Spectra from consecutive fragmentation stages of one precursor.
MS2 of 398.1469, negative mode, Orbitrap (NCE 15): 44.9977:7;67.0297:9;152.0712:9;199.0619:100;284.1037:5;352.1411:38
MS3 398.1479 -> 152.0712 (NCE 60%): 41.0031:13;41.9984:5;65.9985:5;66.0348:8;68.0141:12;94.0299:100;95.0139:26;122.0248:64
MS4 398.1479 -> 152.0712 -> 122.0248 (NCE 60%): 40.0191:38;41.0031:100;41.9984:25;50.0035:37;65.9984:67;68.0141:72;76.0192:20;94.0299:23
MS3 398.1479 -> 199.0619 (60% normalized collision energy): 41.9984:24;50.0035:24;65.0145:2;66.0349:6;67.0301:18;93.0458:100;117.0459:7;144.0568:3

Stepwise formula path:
C19H20N5O5- -(C11H10N4O3)-> C8H10NO2- -(C2H6)-> C6H4NO2-
C19H20N5O5- -(C9H13NO4)-> C10H7N4O-
{"adduct": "[M+HCOO]-", "formula": "C18H19N5O3", "smiles": "COc1ccc(OC)c(NC(=O)NCc2cccnc2-n2ccnc2)c1"}
